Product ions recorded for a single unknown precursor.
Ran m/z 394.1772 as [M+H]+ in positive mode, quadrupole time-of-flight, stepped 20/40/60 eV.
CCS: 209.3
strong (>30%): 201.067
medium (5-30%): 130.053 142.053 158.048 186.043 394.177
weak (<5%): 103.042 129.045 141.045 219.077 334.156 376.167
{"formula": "C22H23N3O4", "rdbe": "13", "smiles": "COC(=O)C(C)(C)c1ccc(NC(=O)c2ccn(-c3cccc(OC)c3)n2)cc1"}
